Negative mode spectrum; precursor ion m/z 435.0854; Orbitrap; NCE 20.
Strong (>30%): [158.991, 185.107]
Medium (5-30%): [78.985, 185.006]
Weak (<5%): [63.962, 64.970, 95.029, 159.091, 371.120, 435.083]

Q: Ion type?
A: [M-H]-
Q: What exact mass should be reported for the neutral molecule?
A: 436.0927
Q: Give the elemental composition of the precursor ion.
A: C20H20FN2O4S2-
Q: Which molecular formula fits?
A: C20H21FN2O4S2
Q: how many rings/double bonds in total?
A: 11
Q: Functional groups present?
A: sulfone; secondary amine; benzene ring; indole; aryl fluoride
Q: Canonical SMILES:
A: O=S1(=O)CC(NCCc2c[nH]c3ccccc23)C(S(=O)(=O)c2ccc(F)cc2)C1
